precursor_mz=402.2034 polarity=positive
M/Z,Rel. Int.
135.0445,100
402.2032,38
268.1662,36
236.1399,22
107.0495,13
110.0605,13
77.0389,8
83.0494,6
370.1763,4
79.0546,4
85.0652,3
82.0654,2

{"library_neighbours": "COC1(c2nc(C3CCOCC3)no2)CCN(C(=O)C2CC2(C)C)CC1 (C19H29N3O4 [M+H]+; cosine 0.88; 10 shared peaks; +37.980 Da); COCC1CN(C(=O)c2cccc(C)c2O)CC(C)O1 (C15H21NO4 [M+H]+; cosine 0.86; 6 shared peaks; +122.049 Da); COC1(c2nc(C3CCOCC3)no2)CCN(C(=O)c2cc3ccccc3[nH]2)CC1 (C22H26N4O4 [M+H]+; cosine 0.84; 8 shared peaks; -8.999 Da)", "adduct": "[M+H]+", "formula": "C21H27N3O5", "smiles": "COC1(c2nc(C3CCOCC3)no2)CCN(C(=O)c2cc(C)ccc2O)CC1", "name": "2-{4-methoxy-4-[3-(oxan-4-yl)-1,2,4-oxadiazol-5-yl]piperidine-1-carbonyl}-4-methylphenol", "instrument": "Bruker timsTOF Pro 2", "collision_energy": "20/40/60 eV combined", "ccs": "194.7"}
